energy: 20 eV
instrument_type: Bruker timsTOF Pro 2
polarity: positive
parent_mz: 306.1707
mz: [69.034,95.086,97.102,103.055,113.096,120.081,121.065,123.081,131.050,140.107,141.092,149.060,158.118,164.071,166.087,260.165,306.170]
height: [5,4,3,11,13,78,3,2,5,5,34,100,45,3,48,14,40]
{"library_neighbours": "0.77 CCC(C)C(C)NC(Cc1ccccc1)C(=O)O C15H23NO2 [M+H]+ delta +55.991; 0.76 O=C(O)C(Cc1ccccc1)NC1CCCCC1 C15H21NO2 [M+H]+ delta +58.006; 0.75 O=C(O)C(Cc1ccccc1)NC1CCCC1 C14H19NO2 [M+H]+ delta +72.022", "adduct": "[M+H]+", "neutral_mass": "305.1627", "candidate_formulas": "C17H23NO4 (+2.3 ppm), C12H23F4NO3 (+6.6 ppm), C8H22F3N7S (+8.1 ppm); 18 CHNOPSFCl formulas within 10 ppm", "formula": "C17H23NO4", "fragments": "260.165 C16H22NO2+, 166.087 C9H12NO2+, 158.118 C8H16NO2+, 149.060 C9H9O2+, 141.092 C8H13O2+, 120.081 C8H10N+, 113.096 C7H13O+, 103.055 C8H7+", "smiles": "CC(C)C1OCCC1C(=O)NC(C)(C(=O)O)c1ccccc1"}
